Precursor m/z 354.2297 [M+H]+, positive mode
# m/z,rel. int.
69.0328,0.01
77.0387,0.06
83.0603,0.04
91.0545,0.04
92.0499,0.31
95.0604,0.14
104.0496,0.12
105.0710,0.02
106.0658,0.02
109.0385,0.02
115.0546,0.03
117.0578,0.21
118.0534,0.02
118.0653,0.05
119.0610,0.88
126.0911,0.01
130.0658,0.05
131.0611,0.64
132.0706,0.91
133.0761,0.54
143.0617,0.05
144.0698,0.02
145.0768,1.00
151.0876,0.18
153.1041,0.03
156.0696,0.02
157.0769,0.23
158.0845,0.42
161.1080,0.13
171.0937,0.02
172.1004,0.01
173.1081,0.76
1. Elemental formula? C20H27N5O
2. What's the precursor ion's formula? C20H28N5O+
3. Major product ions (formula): 173.1081 C11H13N2+; 158.0845 C10H10N2+; 145.0768 C9H9N2+; 133.0761 C8H9N2+; 132.0706 C8H8N2+; 131.0611 C8H7N2+; 119.0610 C7H7N2+; 92.0499 C6H6N+
4. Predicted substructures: secondary amine, benzene ring, imidazole, pyrazole
5. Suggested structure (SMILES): C(C)Cn1c(CNCC2CCOC2c2ccnn2C)nc2ccccc21
6. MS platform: Bruker timsTOF Pro 2
7. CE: 60 eV
8. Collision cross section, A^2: 183.1
